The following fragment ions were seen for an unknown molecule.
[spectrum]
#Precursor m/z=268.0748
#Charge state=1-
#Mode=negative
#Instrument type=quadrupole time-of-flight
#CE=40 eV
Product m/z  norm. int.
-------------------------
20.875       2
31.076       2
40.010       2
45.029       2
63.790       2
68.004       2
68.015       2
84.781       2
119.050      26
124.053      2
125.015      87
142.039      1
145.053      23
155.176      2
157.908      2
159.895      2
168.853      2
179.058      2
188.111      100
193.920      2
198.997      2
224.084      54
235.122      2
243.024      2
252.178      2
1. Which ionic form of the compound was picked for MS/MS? [M-H]-
2. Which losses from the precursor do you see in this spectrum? CO2 (carbon dioxide) to 224.084
3. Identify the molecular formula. C13H16ClNO3
4. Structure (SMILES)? CC(C)C(NC(=O)c1cc(C)cc(Cl)c1)C(=O)O
